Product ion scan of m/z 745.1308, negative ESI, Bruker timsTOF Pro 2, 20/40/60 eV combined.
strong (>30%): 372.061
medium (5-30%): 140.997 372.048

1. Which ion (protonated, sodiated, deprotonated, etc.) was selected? [2M-H]-
2. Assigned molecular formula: C15H14F3N3O3S
